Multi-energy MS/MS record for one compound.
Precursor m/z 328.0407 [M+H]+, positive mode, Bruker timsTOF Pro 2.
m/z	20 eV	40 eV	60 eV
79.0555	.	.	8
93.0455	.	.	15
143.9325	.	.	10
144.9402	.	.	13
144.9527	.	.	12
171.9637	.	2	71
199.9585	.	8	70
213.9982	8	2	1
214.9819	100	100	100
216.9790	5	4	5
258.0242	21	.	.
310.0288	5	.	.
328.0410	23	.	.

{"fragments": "258.0242 C9H13BrN3O+; 214.9819 C7H8BrN2O+; 171.9637 C5H5BrN2+; 144.9402 C3H2BrN2+; 143.9325 C3HBrN2+", "formula": "C11H14BrN5O2", "smiles": "CC(C)c1n[nH]c(C(=O)NC(C)c2ncon2)c1Br", "name": "4-bromo-N-[1-(1,2,4-oxadiazol-3-yl)ethyl]-3-(propan-2-yl)-1H-pyrazole-5-carboxamide"}
